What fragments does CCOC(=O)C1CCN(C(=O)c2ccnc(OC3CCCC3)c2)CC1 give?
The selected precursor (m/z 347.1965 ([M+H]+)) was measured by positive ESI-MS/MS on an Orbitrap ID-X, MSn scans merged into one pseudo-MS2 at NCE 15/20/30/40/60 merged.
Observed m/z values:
56.0494 (8) = C3H6N+
94.0286 (30) = C5H4NO+
96.0443 (9) = C5H6NO+
122.0235 (65) = C6H4NO2+
205.0971 (24) = C11H13N2O2+
233.0921 (10) = C12H13N2O3+
279.1339 (100) = C14H19N2O4+
347.1958 (13) = C19H27N2O4+
